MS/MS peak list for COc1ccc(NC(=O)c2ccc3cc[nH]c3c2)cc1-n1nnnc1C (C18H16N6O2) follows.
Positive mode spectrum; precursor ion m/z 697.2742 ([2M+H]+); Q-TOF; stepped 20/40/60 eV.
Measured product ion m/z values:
strong (>30%): 144.045 [C9H6NO+] 349.142 [C18H17N6O2+]
medium (5-30%): 116.051 [C8H6N+] 178.098 306.125
weak (<5%): 176.082 204.080 303.125
Ion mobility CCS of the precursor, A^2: 267.0
